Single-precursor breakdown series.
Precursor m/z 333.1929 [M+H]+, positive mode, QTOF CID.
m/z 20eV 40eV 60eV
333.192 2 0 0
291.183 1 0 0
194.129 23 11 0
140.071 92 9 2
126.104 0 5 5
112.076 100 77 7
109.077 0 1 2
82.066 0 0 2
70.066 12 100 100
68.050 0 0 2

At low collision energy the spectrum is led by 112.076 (C6H10NO+); at high energy, 70.066 (C4H8N+) takes over.
Note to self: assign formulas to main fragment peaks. 194.129 C10H16N3O+, 140.071 C7H10NO2+, 112.076 C6H10NO+, 70.066 C4H8N+. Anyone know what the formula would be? C17H24N4O3. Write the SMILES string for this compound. CC(=O)N1CCCC1C(=O)N1CCC(c2noc(C3CC3)n2)CC1.
